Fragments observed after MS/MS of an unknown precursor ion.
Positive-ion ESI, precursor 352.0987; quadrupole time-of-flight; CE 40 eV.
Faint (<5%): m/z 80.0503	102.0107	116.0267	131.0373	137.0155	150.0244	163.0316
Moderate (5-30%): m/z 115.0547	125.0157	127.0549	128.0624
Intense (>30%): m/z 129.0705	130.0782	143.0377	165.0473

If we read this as [M+H]+, the neutral should be 352.0987 - 1.0073 = 351.0914 Da.
Formula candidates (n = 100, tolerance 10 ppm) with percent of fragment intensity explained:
C14H18N5O2PS -1.3 ppm, 99%
C11H16F2N5O4P +1.8 ppm, 100%
C15H18ClN5OS -1.8 ppm, 99%
C17H19Cl2N3O +2.6 ppm, 99%
C16H19ClN3O2P +3.1 ppm, 100%
Candidate C17H19Cl2N3O preferred (+2.6 ppm, RDBE 9); candidates such as C11H16F2N5O4P achieve the same coverage only with more heteroatom kinds.
How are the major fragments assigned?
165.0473 C10H10Cl+, loss of C7H10ClN3O
143.0377 C6H8ClN2+, loss of C11H12ClNO
137.0155 C8H6Cl+, loss of C9H14ClN3O
130.0782 C10H10+, loss of C7H10Cl2N3O
129.0705 C10H9+, loss of C7H11Cl2N3O
128.0624 C10H8+, loss of C7H12Cl2N3O
127.0549 C10H7+, loss of C7H13Cl2N3O
125.0157 C7H6Cl+, loss of C10H14ClN3O; chlorobenzyl
115.0547 C9H7+, loss of C8H13Cl2N3O
Taken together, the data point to 2-(4-chloro-3,5-dimethyl-1H-pyrazol-1-yl)-N-[(1r,3r)-3-(4-chlorophenyl)cyclobutyl]acetamide (C17H19Cl2N3O; Cc1nn(CC(=O)NC2CC(c3ccc(Cl)cc3)C2)c(C)c1Cl).
